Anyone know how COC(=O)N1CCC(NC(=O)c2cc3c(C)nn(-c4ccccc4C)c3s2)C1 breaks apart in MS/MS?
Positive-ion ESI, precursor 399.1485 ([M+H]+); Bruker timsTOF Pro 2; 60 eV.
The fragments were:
142.066|100
183.092|45
186.038|45
193.077|35
194.084|49
195.092|70
196.099|60
212.040|40
213.049|61
214.056|37
227.064|68
257.062|34
CCS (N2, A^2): 204.6
